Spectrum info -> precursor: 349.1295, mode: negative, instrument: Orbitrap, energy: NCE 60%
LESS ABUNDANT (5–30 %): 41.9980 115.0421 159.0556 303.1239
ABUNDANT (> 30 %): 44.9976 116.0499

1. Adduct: [M+HCOO]-
2. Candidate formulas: C9H22ClFN4O4 (-0.2 ppm), C13H16F4N4 (+0.6 ppm), C8H14F2N10O (-2.3 ppm), C18H16N4O (-3.7 ppm); 18 CHNOPSFCl formulas within 5 ppm
3. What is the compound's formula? C18H16N4O
4. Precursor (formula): C19H17N4O3-
5. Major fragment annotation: 303.1239 C18H15N4O-, 159.0556 C9H7N2O-, 116.0499 C8H6N-, 115.0421 C8H5N-, 41.9980 CNO-
6. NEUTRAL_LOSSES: CH2O2 (formic acid from the adduct) to 303.1239
7. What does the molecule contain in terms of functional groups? amide; benzene ring; indole; imidazole
8. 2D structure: Cn1cnc2cc(CNC(=O)c3ccc4cc[nH]c4c3)ccc21
9. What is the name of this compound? N-[(1-METHYL-1H-1,3-BENZODIAZOL-5-YL)METHYL]-1H-INDOLE-6-CARBOXAMIDE
